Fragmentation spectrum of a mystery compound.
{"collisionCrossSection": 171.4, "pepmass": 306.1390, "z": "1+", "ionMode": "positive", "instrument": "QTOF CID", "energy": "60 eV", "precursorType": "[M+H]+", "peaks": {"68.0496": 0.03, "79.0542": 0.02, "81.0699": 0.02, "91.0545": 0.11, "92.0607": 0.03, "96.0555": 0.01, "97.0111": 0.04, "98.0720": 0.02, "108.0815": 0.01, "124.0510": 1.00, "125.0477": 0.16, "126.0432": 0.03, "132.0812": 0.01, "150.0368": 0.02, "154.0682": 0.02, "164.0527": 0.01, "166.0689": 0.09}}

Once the [M+H]+ adduct is accounted for, M = 306.1390 - 1.0073 = 305.1317 Da.
Q: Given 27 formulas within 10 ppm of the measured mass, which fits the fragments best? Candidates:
C11H20FN5O2S -1.5 ppm, 100%
C14H19N5OS +2.3 ppm, 100%
C11H17F2N5O3 +5.8 ppm, 100%
C14H19N5OS and C11H17F2N5O3 explain the fragments about equally well. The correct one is C14H19N5OS (+2.3 ppm, RDBE 8).
Explaining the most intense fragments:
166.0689 C9H12NS+, loss of C5H8N4O
124.0510 C5H6N3O+, loss of C9H14N2S
97.0111 C5H5S+, loss of C9H15N5O
The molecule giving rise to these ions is Cc1nc2c(s1)CCCC2CNC(=O)c1cnn(C)c1N (C14H19N5OS).
